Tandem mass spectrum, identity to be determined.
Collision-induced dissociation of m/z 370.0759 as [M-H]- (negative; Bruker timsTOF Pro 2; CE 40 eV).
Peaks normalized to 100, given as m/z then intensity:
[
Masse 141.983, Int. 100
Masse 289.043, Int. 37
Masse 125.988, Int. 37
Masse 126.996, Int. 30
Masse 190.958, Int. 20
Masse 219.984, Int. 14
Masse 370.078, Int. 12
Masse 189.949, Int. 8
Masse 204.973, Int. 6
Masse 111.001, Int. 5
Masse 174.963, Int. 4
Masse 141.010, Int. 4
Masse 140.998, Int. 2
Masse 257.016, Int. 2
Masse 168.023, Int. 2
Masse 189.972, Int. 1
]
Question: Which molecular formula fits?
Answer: C14H18ClN5O3S
Question: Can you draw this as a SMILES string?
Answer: COc1ccc(Cl)cc1S(=O)(=O)N1CCN(Cc2nc[nH]n2)CC1
